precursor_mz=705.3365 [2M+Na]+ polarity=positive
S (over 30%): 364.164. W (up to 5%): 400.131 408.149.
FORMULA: C19H23N3O3
PRECURSOR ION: C38H46N6NaO6+
FRAGMENTS: 364.164 C19H23N3NaO3+
INSTRUMENT: Bruker timsTOF Pro 2
COLLISION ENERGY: 20 eV
CCS: 255.6
